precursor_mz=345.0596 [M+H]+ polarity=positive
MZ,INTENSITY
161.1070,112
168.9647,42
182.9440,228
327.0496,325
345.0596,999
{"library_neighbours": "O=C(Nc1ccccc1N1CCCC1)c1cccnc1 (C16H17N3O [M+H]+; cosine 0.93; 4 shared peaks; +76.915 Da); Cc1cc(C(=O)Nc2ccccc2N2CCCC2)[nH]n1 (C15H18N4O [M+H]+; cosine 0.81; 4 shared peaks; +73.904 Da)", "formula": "C17H17BrN2O", "fragments": "327.0496 C17H16BrN2+; 182.9440 C7H4BrO+; 161.1070 C10H13N2+", "smiles": "O=C(Nc1ccccc1N1CCCC1)c1ccccc1Br", "name": "2-bromo-N-(2-pyrrolidin-1-ylphenyl)benzamide", "instrument": "Orbitrap ID-X", "collision_energy": "NCE 20%"}
